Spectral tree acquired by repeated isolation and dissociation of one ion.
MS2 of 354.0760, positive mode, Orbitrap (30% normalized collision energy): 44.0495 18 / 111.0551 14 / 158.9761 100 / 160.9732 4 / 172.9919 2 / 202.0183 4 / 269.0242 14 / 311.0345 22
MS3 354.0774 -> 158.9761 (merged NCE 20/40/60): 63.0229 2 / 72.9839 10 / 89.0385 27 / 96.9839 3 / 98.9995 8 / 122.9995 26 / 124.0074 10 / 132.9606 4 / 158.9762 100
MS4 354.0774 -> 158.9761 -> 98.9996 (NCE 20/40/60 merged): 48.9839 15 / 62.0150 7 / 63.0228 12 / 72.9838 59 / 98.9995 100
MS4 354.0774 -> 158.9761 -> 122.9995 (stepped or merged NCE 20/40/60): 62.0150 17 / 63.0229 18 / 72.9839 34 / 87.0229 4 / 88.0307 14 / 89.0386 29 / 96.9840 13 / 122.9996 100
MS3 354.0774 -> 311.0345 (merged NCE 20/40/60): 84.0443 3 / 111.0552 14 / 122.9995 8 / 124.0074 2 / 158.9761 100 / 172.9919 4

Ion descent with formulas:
C16H18Cl2N3O2+ -(C9H13N3O2)-> C7H5Cl2+ -(C2HCl)-> C5H4Cl+
C16H18Cl2N3O2+ -(C9H13N3O2)-> C7H5Cl2+ -(ClH)-> C7H4Cl+
C16H18Cl2N3O2+ -(C2H5N)-> C14H13Cl2N2O2+
- What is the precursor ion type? [M+H]+
- Formula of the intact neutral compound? C16H17Cl2N3O2
- Any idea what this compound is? 3-amino-N-{1-[(3,4-dichlorophenyl)methyl]-6-oxo-1,6-dihydropyridin-3-yl}butanamide
- Tentative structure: CC(N)CC(=O)Nc1ccc(=O)n(Cc2ccc(Cl)c(Cl)c2)c1
